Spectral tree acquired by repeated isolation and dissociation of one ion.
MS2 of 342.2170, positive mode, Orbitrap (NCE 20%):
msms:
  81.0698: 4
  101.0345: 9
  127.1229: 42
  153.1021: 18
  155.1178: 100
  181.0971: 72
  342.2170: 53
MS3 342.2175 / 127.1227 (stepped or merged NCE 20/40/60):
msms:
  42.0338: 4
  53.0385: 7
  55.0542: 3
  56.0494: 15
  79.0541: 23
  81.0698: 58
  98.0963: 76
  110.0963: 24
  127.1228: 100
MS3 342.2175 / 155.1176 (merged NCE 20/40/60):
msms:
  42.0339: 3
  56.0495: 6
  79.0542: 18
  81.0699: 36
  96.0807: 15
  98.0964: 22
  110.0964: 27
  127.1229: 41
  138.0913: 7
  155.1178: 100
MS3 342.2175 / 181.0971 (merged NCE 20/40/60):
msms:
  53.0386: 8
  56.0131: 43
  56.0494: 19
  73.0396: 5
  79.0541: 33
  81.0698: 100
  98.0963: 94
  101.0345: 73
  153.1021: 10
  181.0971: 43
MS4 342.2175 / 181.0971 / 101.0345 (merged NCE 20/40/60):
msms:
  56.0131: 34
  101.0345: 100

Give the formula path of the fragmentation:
C20H28N3O2+, minus C13H13NO2 gives C7H15N2+
C20H28N3O2+, minus C12H13NO gives C8H15N2O+
C20H28N3O2+, minus C11H15N gives C9H13N2O2+, minus C6H8 gives C3H5N2O2+
Q: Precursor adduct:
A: [M+H]+
Q: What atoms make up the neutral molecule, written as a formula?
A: C20H27N3O2
Q: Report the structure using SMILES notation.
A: CC1(CNC(=O)N2CC(=O)NC3CCCCC32)Cc2ccccc2C1
Q: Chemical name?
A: N-[(2-methyl-2,3-dihydro-1H-inden-2-yl)methyl]-3-oxo-decahydroquinoxaline-1-carboxamide
